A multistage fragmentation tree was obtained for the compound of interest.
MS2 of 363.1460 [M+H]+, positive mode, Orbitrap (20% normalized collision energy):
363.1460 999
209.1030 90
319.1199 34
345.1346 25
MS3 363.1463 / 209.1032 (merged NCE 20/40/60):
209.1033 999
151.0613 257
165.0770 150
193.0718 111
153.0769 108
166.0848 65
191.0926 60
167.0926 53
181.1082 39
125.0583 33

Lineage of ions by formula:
C17H20FN4O4+, minus C8H7FO2 gives C9H13N4O2+
{"formula": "C17H19FN4O4", "smiles": "Cn1ncc(NC(=O)COc2ccc(F)cc2)c(N2CCOCC2)c1=O"}
